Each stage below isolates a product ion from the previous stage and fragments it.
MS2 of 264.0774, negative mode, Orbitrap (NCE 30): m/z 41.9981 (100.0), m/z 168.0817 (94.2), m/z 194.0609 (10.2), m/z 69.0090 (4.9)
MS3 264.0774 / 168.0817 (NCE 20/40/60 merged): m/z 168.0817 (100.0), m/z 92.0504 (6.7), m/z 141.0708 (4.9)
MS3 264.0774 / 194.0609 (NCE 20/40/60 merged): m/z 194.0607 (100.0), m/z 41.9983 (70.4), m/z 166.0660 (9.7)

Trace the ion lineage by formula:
C15H10N3O2-, minus C3N2O2 gives C12H10N-
C15H10N3O2-, minus C2H2N2O gives C13H8NO-
Q: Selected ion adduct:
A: [M-H]-
Q: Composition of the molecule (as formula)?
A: C15H11N3O2
Q: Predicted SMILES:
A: N#CC(=NO)C(=O)Nc1ccc(-c2ccccc2)cc1
Q: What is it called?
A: DHODH-IN-11
